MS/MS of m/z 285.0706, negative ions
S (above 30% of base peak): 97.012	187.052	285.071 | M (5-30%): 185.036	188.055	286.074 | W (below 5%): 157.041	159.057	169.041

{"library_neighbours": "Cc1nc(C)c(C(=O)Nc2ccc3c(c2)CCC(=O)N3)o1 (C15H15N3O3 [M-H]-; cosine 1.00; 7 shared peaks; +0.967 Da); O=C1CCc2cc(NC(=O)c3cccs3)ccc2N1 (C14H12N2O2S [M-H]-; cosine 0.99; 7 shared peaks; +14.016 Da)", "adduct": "[M-H]-", "formula": "C15H14N2O2S", "fragments": "187.052 C10H7N2O2-, 159.057 C9H7N2O-, 97.012 C5H5S-", "smiles": "Cc1ccc(C(=O)Nc2ccc3c(c2)CCC(=O)N3)s1", "name": "5-methyl-N-(2-oxo-1,2,3,4-tetrahydroquinolin-6-yl)thiophene-2-carboxamide", "instrument": "Bruker timsTOF Pro 2", "collision_energy": "stepped 20/40/60 eV", "ccs": "171.9"}
